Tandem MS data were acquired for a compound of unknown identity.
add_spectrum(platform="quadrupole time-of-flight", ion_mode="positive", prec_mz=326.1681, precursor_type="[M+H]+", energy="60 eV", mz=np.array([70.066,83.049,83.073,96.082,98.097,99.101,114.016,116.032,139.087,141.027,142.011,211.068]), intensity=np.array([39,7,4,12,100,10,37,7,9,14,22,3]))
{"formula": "C16H21F2N3O2", "smiles": "O=C(NC1CCN(CC2CCOC2)CC1)c1ncc(F)cc1F"}
